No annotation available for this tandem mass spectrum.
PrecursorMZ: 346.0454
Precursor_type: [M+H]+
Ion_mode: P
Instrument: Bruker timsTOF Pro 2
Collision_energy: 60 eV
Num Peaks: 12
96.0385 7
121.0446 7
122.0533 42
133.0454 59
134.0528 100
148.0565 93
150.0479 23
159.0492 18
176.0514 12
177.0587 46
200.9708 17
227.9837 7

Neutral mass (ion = [M+H]+): 346.0454 - 1.0073 = 345.0381 Da.
Elemental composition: C14H17BrFNO3, +1.6 ppm, RDBE 6.
With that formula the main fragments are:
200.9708 C8H7BrF+, loss of C6H11NO3
177.0587 C10H8FNO+, loss of C4H10BrO2
176.0514 C10H7FNO+, loss of C4H11BrO2
159.0492 C10H6FN+, loss of C4H12BrO3
148.0565 C9H7FN+, loss of C5H11BrO3
134.0528 C9H7F+, loss of C5H11BrNO3
133.0454 C9H6F+, loss of C5H12BrNO3
122.0533 C8H7F+, loss of C6H11BrNO3
96.0385 C6H5F+, loss of C8H13BrNO3
Fragment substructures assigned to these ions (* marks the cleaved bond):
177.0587 *C(=O)N1CCc2cc(*)c(F)cc2C1
176.0514 *C(=O)N1CCc2cc(*)c(F)cc2C1
148.0565 *c1cc2c(cc1F)CN(*)CC2
All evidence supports C14H17BrFNO3 with the connectivity CC(C)(O)C(O)C(=O)N1CCc2cc(Br)c(F)cc2C1.
